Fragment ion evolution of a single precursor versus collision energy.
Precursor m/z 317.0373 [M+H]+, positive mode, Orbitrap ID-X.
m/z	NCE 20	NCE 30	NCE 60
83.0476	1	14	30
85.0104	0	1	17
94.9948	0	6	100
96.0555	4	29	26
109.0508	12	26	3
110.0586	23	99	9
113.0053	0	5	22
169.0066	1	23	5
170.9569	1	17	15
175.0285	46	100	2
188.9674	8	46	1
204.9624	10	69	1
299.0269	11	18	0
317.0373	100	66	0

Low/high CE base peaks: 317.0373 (C10H13N4O4S2+) / 94.9948 (C5H3S+).
Main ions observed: 299.0269 C10H11N4O3S2+, 204.9624 C6H5O4S2+, 188.9674 C6H5O3S2+, 175.0285 C4H7N4O2S+, 170.9569 C6H3O2S2+, 113.0053 C5H5OS+, 110.0586 C4H6N4+, 109.0508 C4H5N4+. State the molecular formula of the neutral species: C10H12N4O4S2. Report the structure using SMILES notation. Cc1cc(S(=O)(=O)NCCc2ncn[nH]2)sc1C(=O)O.
